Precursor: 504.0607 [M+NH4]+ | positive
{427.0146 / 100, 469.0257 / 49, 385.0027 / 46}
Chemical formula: C24H16Cl2O7. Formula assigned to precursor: C24H20Cl2NO7+. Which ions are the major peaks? 469.0257 C24H15Cl2O6+, 427.0146 C22H13Cl2O5+, 385.0027 C20H11Cl2O4+. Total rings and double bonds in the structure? 16. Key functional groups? carboxylic acid; ester; benzene ring; aryl chloride. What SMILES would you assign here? CC(=O)Oc1cc2c(cc1Cl)C(c1ccccc1C(=O)O)c1cc(Cl)c(OC(C)=O)cc1O2. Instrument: Orbitrap ID-X. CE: NCE 20%.
